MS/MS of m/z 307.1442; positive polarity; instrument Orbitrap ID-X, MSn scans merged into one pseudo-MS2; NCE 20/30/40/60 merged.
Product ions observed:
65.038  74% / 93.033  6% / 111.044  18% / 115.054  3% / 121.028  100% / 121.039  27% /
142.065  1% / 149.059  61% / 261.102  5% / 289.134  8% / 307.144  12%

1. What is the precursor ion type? [M+H]+
2. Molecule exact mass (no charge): 306.1368
3. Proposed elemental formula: C19H18N2O2
4. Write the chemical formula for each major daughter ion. 289.134 C19H17N2O+, 261.102 C17H13N2O+, 149.059 C9H9O2+, 121.028 C7H5O2+, 93.033 C6H5O+, 65.038 C5H5+
5. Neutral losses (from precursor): H2O (water) to 289.134; C2H6O (ethanol) to 261.102
6. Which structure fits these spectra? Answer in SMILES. CCOc1ccc(C(=O)Nc2cccc3ccc(C)nc23)cc1
